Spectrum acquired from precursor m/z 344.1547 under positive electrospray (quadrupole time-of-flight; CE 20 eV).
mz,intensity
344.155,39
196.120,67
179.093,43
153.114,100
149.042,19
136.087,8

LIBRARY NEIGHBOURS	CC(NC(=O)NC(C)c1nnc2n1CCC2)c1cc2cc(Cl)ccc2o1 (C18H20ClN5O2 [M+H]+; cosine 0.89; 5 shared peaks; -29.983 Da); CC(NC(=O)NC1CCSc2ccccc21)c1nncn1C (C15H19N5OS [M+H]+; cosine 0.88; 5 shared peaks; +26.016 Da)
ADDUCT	[M+H]+
FORMULA	C17H21N5OS
SMILES	O=C(NCc1nnc2n1CCCC2)NC1CCSc2ccccc21
